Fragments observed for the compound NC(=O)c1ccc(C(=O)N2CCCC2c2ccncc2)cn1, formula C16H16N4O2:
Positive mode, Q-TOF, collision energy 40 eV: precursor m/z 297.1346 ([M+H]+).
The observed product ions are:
<5%: 78.0338 [C5H4N+] 106.0296 [C6H4NO+] 117.0578 [C8H7N+] 155.0612 [C10H7N2+] 183.0567 [C11H7N2O+] 196.0881 [C12H10N3+] 224.0828 [C13H10N3O+]
5-30%: 80.0496 [C5H6N+] 121.0401 [C6H5N2O+] 147.0919 [C9H11N2+] 149.0353 [C7H5N2O2+] 252.1148 [C15H14N3O+]
>30%: 130.0657 [C9H8N+] 132.0816 [C9H10N+] 175.0873 [C10H11N2O+]
